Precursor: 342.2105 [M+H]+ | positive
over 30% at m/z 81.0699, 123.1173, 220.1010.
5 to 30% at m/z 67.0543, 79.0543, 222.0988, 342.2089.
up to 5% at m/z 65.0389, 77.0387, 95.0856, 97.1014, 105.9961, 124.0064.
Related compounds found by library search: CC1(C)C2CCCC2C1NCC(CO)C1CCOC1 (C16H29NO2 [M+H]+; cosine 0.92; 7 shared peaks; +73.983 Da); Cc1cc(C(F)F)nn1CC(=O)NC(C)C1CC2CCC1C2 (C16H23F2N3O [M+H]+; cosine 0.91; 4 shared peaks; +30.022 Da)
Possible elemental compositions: C11H31N7OS2 (+0.2 ppm), C18H31NO3S (+2.2 ppm), C19H24FN5 (+4.8 ppm); 25 CHNOPSFCl formulas within 10 ppm
Formula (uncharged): C18H31NO3S
Give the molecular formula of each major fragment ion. 220.1010 C9H18NO3S+; 123.1173 C9H15+; 97.1014 C7H13+; 81.0699 C6H9+; 79.0543 C6H7+; 67.0543 C5H7+
Translate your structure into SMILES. C1C2CCC1C(C(C)NC(=O)CS(=O)(=O)CC1CCCCC1)C2
MS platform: Bruker timsTOF Pro 2
Which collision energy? stepped 20/40/60 eV
Collision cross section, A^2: 189.9
